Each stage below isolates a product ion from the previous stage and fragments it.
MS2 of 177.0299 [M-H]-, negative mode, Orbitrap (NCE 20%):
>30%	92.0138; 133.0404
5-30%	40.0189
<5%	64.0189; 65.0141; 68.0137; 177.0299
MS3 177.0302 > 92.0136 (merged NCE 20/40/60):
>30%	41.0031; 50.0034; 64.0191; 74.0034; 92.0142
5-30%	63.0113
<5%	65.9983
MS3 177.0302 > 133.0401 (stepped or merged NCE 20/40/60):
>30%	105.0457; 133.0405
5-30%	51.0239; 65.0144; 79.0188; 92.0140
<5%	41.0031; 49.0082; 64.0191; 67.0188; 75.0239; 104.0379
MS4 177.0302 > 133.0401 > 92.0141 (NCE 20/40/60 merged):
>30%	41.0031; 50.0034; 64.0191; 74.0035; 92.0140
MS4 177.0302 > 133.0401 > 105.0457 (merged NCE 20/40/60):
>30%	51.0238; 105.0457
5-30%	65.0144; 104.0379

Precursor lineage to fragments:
C8H5N2O3- -(CO2)-> C7H5N2O- -(C2H3N)-> C5H2NO-
C8H5N2O3- -(CO2)-> C7H5N2O- -(CO)-> C6H5N2-
- Best-fit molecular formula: C8H6N2O3
- Propose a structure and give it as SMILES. O=C(O)c1cc(-c2ccco2)[nH]n1
